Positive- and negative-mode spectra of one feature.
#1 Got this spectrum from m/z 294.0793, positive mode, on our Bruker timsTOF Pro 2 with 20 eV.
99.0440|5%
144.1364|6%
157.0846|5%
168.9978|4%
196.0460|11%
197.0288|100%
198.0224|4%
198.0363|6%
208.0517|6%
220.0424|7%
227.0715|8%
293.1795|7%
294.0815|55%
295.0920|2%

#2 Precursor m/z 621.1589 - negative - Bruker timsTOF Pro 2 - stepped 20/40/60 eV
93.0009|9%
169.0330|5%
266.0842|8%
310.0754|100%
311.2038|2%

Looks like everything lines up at 311.0826 from 294.0793 as [M+H-H2O]+, 311.0831 from 621.1589 as [2M-H]- neutral.
What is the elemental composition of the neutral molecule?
C14H17NO5S
Product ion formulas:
from the [2M-H]- precursor, 310.0754 C14H16NO5S-, 266.0842 C13H16NO3S-, 169.0330 C8H9O2S-, 93.0009 C2H5O2S-
Enter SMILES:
CCS(=O)(=O)c1cccc(C(=O)NC2CC(C(=O)O)C2)c1
